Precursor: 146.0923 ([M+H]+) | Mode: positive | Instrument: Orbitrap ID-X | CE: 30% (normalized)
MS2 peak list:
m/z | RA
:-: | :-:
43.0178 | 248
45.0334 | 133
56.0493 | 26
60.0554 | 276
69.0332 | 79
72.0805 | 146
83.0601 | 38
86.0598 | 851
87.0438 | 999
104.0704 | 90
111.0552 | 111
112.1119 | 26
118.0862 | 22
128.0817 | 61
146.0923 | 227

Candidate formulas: C5H11N3O2 (-0.7 ppm). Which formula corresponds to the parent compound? C5H11N3O2. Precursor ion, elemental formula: C5H12N3O2+. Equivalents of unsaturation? 2. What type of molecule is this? Amino acids, peptides, and analogues. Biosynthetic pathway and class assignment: Amino acids and Peptides; Small peptides. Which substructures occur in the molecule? carboxylic acid; guanidine. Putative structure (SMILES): NC(N)=NCCCC(=O)O. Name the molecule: 4-Guanidinobutyric acid. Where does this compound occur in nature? Arctium lappa.
